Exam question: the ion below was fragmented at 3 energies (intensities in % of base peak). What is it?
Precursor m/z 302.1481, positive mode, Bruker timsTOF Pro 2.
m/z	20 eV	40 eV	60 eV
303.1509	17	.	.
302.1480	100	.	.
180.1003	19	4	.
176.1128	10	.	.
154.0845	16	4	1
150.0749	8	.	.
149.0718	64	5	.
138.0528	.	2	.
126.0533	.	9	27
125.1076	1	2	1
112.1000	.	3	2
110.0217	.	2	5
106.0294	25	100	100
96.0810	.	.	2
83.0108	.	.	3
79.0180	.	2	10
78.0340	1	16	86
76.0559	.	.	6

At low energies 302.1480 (C14H19F3N3O+) dominates the spectrum; 106.0294 (C6H4NO+) does so at high energies.
Q: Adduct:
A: [M+H]+
Q: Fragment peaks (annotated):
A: 180.1003 C8H13F3N+, 154.0845 C6H11F3N+, 149.0718 C8H9N2O+, 126.0533 C4H7F3N+, 106.0294 C6H4NO+, 79.0180 C5H3O+, 78.0340 C5H4N+
Q: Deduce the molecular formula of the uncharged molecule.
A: C14H18F3N3O
Q: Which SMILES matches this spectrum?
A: CC1(C)CN(CC(F)(F)F)CCN1Cc1ccc(C#N)o1
